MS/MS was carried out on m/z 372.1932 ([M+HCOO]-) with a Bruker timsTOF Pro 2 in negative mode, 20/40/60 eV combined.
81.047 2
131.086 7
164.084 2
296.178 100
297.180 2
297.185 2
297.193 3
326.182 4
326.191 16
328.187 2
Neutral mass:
327.1947
Anyone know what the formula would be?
C19H25N3O2
Can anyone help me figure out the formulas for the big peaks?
296.178 C18H22N3O-; 131.086 C10H11-
To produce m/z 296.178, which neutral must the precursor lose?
C2H4O3
What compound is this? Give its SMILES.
Cc1n[nH]c(C)c1CC(=O)N1CCCC(CO)(c2ccccc2)C1
